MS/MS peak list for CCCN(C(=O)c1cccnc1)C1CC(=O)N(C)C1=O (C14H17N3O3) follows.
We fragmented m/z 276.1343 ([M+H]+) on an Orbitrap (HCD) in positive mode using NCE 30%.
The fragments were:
# m/z	intensidade
56.049	2.3
78.034	6.1
106.029	100.0
108.044	5.7
112.039	7.1
125.107	5.1
165.102	9.2
276.135	4.4
